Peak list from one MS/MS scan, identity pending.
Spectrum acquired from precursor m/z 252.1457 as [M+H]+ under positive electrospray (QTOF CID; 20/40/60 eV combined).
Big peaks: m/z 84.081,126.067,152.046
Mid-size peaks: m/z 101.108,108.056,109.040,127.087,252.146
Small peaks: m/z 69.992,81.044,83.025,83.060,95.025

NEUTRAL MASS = 251.1382
PRECURSOR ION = C11H18N5O2+
FRAGMENTS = 152.046 C6H6N3O2+, 127.087 C6H11N2O+, 126.067 C5H8N3O+, 109.040 C5H5N2O+, 84.081 C5H10N+
DIAGNOSTIC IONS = 84.081 = tetrahydropyridinium (piperidine type)
FORMULA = C11H17N5O2
RDBE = 6
GROUPS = methoxy, secondary amine, urea, piperidine, pyrimidine
SMILES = COc1nccc(NC(=O)NC2CCCNC2)n1
